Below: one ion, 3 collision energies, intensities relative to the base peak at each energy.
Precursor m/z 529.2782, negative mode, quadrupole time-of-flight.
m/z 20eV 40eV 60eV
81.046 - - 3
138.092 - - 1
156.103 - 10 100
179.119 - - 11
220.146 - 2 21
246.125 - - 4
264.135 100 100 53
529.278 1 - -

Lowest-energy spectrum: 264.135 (C13H18N3O3-) on top. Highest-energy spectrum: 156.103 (C8H14NO2-) on top.
1. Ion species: [2M-H]-
2. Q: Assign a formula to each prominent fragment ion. 264.135 C13H18N3O3-; 220.146 C12H18N3O-; 156.103 C8H14NO2-
3. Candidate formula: C13H19N3O3
4. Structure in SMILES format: C(=O)(O)CCC1CCCN(C(=O)c2cn[nH]c2C)C1
